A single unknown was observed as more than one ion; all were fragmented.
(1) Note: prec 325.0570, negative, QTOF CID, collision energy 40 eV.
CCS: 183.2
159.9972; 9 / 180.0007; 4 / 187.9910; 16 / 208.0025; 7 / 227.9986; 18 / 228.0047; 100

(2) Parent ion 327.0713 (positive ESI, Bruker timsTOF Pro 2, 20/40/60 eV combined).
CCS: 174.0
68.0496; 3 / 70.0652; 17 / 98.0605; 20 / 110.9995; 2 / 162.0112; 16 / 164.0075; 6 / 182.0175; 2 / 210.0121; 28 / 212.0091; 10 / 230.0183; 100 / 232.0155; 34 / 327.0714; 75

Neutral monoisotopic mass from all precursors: 326.0643 from 325.0570 as [M-H]-, 326.0640 from 327.0713 as [M+H]+.
Formula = C15H13ClF2N2O2
Fragments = from the [M+H]+ precursor, 230.0183 C10H7ClF2NO+; 210.0121 C10H6ClFNO+; 98.0605 C5H8NO+; 70.0652 C4H8N+
Smiles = FC(F)c1cc(OCC(=O)NC2CC2)c2cc(Cl)ccc2n1
